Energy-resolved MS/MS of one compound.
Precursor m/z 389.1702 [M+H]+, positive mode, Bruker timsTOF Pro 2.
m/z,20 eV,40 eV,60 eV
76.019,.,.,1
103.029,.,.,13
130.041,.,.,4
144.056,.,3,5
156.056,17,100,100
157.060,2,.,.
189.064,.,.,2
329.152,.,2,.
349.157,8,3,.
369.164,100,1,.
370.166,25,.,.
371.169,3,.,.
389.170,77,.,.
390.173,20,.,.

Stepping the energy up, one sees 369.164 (C19H19F2N6+) lose its lead to 156.056 (C9H6N3+).
- For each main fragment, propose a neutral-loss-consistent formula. 369.164 C19H19F2N6+; 156.056 C9H6N3+
- State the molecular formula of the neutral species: C19H19F3N6
- Write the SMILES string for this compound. CN(Cc1cnc2ccc(C#N)cn12)CC1CCc2nc(C(F)(F)F)cn2C1
